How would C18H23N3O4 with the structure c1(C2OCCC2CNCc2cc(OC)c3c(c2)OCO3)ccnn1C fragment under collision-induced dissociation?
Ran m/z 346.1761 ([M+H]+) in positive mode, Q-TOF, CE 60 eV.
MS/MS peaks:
Tall, >30% at m/z 77.038 [C6H5+] 165.055 [C9H9O3+].
Medium, 5-30% at m/z 79.054 [C6H7+] 92.026 94.042 120.021 122.036 135.044 [C8H7O2+] 150.032.
Short, <5% at m/z 63.023 [C5H3+] 64.031 [C5H4+] 107.050 [C7H7O+] 137.071 [C7H9N2O+].
Collision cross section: 182.8
